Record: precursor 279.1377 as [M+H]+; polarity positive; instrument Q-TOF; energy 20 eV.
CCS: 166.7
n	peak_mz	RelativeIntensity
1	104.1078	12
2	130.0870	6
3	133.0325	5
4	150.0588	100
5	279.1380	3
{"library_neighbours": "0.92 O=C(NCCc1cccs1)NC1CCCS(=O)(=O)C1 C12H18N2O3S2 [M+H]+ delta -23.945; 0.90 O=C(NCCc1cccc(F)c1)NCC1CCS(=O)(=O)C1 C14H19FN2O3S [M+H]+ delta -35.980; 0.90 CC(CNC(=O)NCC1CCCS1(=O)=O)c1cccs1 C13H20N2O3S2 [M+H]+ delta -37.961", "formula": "C11H22N2O4S", "fragments": "150.0588 C5H12NO2S+; 133.0325 C5H9O2S+; 130.0870 C6H12NO2+; 104.1078 C5H14NO+", "groups": "sulfone; alcohol; urea", "smiles": "CC(C)C(CO)NC(=O)NC1CCCS(=O)(=O)C1"}
